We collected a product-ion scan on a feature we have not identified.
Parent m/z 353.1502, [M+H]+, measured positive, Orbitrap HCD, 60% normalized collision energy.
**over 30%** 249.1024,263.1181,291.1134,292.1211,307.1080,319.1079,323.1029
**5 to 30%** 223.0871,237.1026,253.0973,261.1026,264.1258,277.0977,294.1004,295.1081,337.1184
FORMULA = C20H20N2O4
SMILES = COc1cc(-c2cc(-c3cccc(O)c3)cnc2N)cc(OC)c1OC
